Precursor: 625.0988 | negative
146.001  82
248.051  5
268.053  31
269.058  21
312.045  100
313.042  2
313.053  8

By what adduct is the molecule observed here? [2M-H]-
If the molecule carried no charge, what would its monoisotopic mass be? 313.0533
Based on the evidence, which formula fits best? C12H12FN3O4S
In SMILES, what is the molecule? O=C(O)c1cn[nH]c1S(=O)(=O)NCCc1ccccc1F
Compound: 5-{[2-(2-fluorophenyl)ethyl]sulfamoyl}-1H-pyrazole-4-carboxylic acid
Which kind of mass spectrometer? Bruker timsTOF Pro 2
Collision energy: 40 eV
CCS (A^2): 239.8
